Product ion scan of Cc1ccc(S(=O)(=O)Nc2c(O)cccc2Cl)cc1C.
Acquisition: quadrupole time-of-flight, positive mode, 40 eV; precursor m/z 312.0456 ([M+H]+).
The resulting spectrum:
105.071	999
143.014	829
79.055	161
103.055	129
77.040	103
142.006	39
114.011	39
107.037	37
133.077	35
149.097	32
169.033	21
CCS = 169.8
